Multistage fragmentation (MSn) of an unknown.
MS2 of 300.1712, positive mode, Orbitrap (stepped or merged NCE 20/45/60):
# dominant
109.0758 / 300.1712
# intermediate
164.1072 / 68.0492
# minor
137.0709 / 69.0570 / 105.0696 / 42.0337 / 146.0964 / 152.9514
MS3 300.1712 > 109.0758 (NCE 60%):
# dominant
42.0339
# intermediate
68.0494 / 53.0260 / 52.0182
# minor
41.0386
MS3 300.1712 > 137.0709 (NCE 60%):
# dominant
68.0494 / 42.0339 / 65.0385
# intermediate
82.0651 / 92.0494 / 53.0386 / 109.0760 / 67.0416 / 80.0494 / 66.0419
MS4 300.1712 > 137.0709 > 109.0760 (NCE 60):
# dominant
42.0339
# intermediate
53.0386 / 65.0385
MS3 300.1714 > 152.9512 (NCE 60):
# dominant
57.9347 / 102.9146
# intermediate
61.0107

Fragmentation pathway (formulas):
C17H22N3O2+ -(C11H13NO2)-> C6H9N2+
C17H22N3O2+ -(C10H13NO)-> C7H9N2O+ -(CO)-> C6H9N2+
Adduct	[M+H]+
Formula	C17H21N3O2
Smiles	Cc1n[nH]c(C)c1CC(=O)N1CCOC(c2ccccc2)C1
